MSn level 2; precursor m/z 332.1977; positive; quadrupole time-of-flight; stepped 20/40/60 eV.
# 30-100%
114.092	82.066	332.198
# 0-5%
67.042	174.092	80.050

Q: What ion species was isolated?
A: [M+H]+
Q: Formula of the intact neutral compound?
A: C18H25N3O3
Q: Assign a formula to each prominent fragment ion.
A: 114.092 C6H12NO+; 82.066 C5H8N+; 67.042 C4H5N+
Q: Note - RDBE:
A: 8
Q: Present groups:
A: amide, lactam, methoxy, tertiary amine, benzene ring, pyrrolidine
Q: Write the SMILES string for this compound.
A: COC1CC(C(=O)NCc2cccc(N3CCCC3=O)c2)N(C)C1
